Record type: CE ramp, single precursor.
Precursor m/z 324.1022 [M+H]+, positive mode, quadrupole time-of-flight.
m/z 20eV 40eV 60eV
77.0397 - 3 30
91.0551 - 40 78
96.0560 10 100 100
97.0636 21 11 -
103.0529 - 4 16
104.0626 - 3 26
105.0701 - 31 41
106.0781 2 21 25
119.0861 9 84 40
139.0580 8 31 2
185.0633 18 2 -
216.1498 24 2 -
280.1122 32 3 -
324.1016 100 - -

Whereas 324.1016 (C14H18N3O4S+) is the most intense fragment under gentle conditions, 96.0560 (C4H6N3+) prevails under harsh ones.
Question: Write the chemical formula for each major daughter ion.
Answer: 280.1122 C13H18N3O2S+, 185.0633 C9H13O2S+, 139.0580 C8H11S+, 119.0861 C9H11+, 106.0781 C8H10+, 105.0701 C8H9+, 104.0626 C8H8+, 103.0529 C8H7+
Question: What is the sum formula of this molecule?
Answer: C14H17N3O4S
Question: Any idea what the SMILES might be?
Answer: Cc1cc(C)c(S(=O)(=O)Nc2cnn(C)c2C(=O)O)c(C)c1
